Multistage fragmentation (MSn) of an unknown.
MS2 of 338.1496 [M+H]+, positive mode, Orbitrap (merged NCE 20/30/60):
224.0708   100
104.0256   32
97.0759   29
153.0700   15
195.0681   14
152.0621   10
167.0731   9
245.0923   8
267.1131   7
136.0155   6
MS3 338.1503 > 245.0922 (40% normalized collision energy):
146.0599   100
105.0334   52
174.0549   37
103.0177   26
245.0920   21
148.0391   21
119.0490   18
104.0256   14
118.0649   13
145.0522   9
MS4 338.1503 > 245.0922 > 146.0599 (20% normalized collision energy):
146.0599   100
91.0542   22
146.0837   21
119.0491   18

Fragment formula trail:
C19H20N3O3+ -(C6H7N)-> C13H13N2O3+ -(C4H5NO2)-> C9H8NO+
formula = C19H19N3O3
smiles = c1ccccc1NC(=O)c1ccc(C(=O)N2CCNC(=O)CC2)cc1
